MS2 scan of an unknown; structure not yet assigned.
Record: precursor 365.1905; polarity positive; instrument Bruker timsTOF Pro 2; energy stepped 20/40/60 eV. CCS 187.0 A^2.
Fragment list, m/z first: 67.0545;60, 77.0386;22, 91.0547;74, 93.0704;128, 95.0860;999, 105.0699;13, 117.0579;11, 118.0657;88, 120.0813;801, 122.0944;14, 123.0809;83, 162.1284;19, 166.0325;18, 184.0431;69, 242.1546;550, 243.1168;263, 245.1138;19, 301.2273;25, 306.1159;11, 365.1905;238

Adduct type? [M+H]+
Neutral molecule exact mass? 364.1821
What's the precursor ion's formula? C19H29N2O3S+
Major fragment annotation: 242.1546 C16H20NO+, 120.0813 C8H10N+, 95.0860 C7H11+
Propose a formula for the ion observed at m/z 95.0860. C7H11+
Single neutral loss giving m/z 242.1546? C3H9NO2S
State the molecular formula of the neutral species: C19H28N2O3S
Annotated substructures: amide, sulfonamide, benzene ring
Structure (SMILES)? CC(C)NS(=O)(=O)Cc1ccccc1CNC(=O)C1CC2CCC1C2
